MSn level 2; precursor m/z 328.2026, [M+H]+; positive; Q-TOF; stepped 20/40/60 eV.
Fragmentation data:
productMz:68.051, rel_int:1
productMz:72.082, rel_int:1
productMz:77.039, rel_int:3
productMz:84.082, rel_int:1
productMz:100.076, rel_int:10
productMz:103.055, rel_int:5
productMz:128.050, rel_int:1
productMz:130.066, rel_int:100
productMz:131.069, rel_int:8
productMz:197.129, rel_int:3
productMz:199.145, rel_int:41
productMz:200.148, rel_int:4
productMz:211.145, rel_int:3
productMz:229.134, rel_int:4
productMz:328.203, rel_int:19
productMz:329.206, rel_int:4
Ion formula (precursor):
C19H26N3O2+
Interpret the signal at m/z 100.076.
C5H10NO+
The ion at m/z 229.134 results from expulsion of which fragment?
C5H9NO
Which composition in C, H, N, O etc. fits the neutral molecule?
C19H25N3O2
double_bond_equivalents:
9
Suggested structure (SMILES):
COC1CC(C(=O)N2CCCC2)N(Cc2cccc3cc[nH]c23)C1
